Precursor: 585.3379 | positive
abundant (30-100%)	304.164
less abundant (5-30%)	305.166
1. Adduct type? [2M+Na]+
2. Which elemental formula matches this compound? C14H23N3O3
3. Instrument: Bruker timsTOF Pro 2
4. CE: stepped 20/40/60 eV
5. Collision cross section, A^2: 256.6
